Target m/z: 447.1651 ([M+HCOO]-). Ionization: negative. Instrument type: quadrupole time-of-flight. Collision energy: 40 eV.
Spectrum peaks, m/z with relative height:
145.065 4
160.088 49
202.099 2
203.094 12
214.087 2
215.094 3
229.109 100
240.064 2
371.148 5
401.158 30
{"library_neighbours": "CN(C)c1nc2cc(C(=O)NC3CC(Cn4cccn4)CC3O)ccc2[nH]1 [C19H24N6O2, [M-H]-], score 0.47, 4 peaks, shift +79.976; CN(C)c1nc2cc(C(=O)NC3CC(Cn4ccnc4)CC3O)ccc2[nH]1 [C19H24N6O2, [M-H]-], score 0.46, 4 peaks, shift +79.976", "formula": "C21H21F3N4O", "fragments": "401.158 C21H20F3N4O-, 229.109 C12H13N4O-, 160.088 C9H10N3-", "smiles": "Cc1nc2c(cc1C(=O)NC1CC(c3ccc(C(F)(F)F)cc3)C1)c(C)nn2C"}
